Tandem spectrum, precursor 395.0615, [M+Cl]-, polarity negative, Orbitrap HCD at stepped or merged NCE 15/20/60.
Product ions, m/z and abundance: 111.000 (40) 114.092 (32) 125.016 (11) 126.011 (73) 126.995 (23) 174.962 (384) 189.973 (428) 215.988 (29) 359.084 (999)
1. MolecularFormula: C15H21ClN2O4S
2. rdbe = 6
3. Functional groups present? amide; alcohol; sulfonamide; benzene ring; aryl chloride
4. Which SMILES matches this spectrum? CC(NS(=O)(=O)c1ccc(Cl)cc1)C(=O)NCC1(O)CCCC1
